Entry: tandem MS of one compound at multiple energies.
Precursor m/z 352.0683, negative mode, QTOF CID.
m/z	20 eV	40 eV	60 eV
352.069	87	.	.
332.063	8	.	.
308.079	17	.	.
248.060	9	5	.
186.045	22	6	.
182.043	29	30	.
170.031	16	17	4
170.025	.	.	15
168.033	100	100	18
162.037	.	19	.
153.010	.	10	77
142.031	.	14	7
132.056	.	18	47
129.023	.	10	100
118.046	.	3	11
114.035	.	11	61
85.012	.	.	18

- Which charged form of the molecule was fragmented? [M-H]-
- What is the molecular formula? C13H15ClF3N3O3
- Give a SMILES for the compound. Cc1nn(CC(=O)N2CC(C(=O)O)C(C(F)(F)F)C2)c(C)c1Cl
- Name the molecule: (3S,4S)-1-[2-(4-chloro-3,5-dimethyl-1H-pyrazol-1-yl)acetyl]-4-(trifluoromethyl)pyrrolidine-3-carboxylic acid
